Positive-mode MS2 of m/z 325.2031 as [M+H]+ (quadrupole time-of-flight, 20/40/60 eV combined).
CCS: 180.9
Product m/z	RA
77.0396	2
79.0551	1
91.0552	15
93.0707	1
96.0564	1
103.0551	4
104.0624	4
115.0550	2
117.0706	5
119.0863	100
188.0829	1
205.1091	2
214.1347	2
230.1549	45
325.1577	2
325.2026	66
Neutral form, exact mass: 324.1950. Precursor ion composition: C19H25N4O+. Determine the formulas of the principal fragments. 230.1549 C15H20NO+, 119.0863 C9H11+, 117.0706 C9H9+, 104.0624 C8H8+, 91.0552 C7H7+. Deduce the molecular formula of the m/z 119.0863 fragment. C9H11+. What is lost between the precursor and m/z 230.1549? C4H5N3. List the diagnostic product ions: 91.0552 = benzyl/tropylium, 77.0396 = phenyl. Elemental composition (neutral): C19H24N4O. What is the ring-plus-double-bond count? 10. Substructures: amide; tertiary amine; benzene ring; piperidine; pyrimidine. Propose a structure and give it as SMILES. C(=O)(Nc1ncccn1)C1CCN(Cc2cc(C)ccc2C)CC1. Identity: 1-[(2,5-dimethylphenyl)methyl]-N-(pyrimidin-2-yl)piperidine-4-carboxamide.
